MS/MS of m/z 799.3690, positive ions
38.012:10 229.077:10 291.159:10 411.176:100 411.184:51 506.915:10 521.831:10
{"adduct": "[2M+Na]+", "formula": "C23H24N4O2", "rdbe": "14", "smiles": "CC(=O)N1CCC(C(=O)Nc2cc(-c3cccc(C)c3)nn2-c2ccccc2)C1", "instrument": "Bruker timsTOF Pro 2", "collision_energy": "20 eV", "ccs": "276.6"}
